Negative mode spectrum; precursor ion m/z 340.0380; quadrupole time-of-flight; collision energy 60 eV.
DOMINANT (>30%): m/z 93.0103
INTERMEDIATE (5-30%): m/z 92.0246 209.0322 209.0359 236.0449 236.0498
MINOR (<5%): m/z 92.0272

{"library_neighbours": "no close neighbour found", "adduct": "[M-H]-", "candidate_formulas": "C14H10F3N3O2S (+2.0 ppm), C12H21ClNO2PS2 (+3.8 ppm), C9H19ClF2NO4PS (+7.0 ppm), C12H14ClF2NO6 (-7.3 ppm); 110 CHNOPSFCl formulas within 10 ppm", "formula": "C14H10F3N3O2S", "fragments": "236.0449 C11H5F3N3-; 209.0359 C12H5N2O2-; 92.0246 C4H2N3-", "smiles": "O=C(Nc1cccc(C(F)(F)F)c1)c1cnc2n(c1=O)CCS2"}
